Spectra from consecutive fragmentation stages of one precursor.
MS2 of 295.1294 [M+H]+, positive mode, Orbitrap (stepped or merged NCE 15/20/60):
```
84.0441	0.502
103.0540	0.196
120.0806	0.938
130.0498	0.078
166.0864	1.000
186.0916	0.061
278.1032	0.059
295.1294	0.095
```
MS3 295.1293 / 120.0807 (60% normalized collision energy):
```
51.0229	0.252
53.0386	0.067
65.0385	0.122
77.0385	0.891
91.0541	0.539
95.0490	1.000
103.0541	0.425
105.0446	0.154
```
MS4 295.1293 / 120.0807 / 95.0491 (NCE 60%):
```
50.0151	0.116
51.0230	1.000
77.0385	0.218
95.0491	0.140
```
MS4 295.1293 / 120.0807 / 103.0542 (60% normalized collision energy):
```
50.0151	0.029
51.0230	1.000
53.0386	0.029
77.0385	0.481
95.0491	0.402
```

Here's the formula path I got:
C14H19N2O5+, minus C6H9NO5 gives C8H10N+, minus H3N gives C8H7+
What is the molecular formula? C14H18N2O5. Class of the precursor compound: Amino acids, peptides, and analogues. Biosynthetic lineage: Amino acids and Peptides > Small peptides. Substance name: H-gamma-glu-phe-oh. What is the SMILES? NC(CCC(=O)NC(Cc1ccccc1)C(=O)O)C(=O)O. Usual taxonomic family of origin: Amaryllidaceae.
